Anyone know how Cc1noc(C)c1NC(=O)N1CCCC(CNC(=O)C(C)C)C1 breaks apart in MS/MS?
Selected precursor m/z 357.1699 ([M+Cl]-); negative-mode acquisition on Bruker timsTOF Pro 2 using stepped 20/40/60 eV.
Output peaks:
<mz>321.1915 281.1694 281.1645 280.1783 280.1717 280.1676 280.1619 225.1621 183.1598 183.1496 181.1314 138.0461</mz>
<intensity>90 13 13 5 13 21 4 8 16 100 10 9</intensity>
<assignment>"C16H25N4O3-" "" "" "" "" "C14H22N3O3-" "" "" "" "C10H19N2O-" "" ""</assignment>
